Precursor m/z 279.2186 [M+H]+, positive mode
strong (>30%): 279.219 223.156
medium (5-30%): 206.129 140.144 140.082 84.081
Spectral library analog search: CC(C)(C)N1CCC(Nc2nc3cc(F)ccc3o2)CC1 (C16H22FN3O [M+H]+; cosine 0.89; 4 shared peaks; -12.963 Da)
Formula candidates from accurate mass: C12H27FN4O2 (-1.7 ppm), C15H26N4O (+2.4 ppm), C13H31N2O2P (-3.6 ppm), C14H31ClN2O (-4.2 ppm), C8H23FN10 (+7.9 ppm); 7 CHNOPSFCl formulas within 10 ppm
Top-ranked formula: C15H26N4O
Assign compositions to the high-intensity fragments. 223.156 C11H19N4O+, 140.144 C9H18N+, 140.082 C6H10N3O+
Class-specific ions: 84.081 = tetrahydropyridinium (piperidine type)
Structure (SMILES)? COc1cc(C)nc(NC2CCN(C(C)(C)C)CC2)n1
MS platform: Bruker timsTOF Pro 2
Collision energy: 20 eV
Collision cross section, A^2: 162.5
